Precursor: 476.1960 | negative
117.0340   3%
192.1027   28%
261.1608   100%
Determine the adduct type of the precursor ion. [M+Cl]-. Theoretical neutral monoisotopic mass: 441.2264. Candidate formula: C24H31N3O5. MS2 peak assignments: 261.1608 C15H21N2O2-, 192.1027 C11H14NO2-, 117.0340 C8H5O-. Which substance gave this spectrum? N1-(3,5-DIMETHOXYPHENYL)-N3-[(3-METHOXYPHENYL)METHYL]-3-METHYLPIPERIDINE-1,3-DICARBOXAMIDE. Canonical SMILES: C1N(C(=O)Nc2cc(OC)cc(OC)c2)CCCC1(C)C(=O)NCc1cccc(OC)c1. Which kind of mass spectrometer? Orbitrap ID-X. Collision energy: NCE 60%.
